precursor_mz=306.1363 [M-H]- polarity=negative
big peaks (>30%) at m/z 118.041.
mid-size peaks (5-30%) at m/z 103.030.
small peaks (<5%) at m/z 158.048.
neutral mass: 307.1433
candidate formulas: C11H22ClF4N3 (-0.9 ppm), C17H17N5O (+0.9 ppm), C14H18FN5O2 (-2.9 ppm), C11H22ClN5O3 (+8.0 ppm), C11H21F4NO4 (+9.5 ppm); 23 CHNOPSFCl formulas within 10 ppm
formula: C17H17N5O
smiles: CN1C(=O)CC(CNc2ccncc2C#N)C1c1cccnc1
instrument: Bruker timsTOF Pro 2
collision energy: 40 eV
ccs: 172.7
